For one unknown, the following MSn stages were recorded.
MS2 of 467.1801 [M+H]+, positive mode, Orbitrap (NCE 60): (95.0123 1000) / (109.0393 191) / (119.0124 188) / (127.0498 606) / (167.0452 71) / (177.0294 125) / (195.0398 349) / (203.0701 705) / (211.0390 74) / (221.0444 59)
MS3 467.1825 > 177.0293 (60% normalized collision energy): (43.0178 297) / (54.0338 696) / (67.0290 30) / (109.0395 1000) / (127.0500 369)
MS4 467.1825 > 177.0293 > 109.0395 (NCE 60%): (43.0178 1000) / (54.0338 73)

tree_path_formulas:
C25H27N2O7+ -(C17H22O4)-> C8H5N2O3+ -(C3O2)-> C5H5N2O+
Anyone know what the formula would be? C25H26N2O7
Structure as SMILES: COc1cc(C2C(C(=O)c3ccco3)=C(O)C(=O)N2c2cc(C)on2)ccc1OCCC(C)C
